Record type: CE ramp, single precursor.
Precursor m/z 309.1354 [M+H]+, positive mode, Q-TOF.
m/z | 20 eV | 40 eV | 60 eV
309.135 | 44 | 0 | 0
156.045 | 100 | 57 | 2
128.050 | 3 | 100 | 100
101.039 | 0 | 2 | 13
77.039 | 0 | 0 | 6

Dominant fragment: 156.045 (C10H6NO+) at low energy, 128.050 (C9H6N+) at high energy.
1. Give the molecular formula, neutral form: C17H16N4O2
2. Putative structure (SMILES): Cc1nc(C2CCCN2C(=O)c2cncc3ccccc23)no1
